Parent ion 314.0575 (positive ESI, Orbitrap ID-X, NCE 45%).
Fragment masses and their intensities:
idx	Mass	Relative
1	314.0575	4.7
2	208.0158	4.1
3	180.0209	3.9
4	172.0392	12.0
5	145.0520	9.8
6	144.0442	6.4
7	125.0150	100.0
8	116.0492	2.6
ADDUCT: [M+H]+
NEUTRAL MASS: 313.0506
FRAGMENTS: 172.0392 C10H6NO2+; 145.0520 C9H7NO+; 125.0150 C7H6Cl+
FORMULA: C17H12ClNO3
RDBE: 12
GROUPS: ester; benzene ring; pyridine; aryl chloride
SMILES: O=C(OCc1ccc(Cl)cc1)c1cc(=O)[nH]c2ccccc12
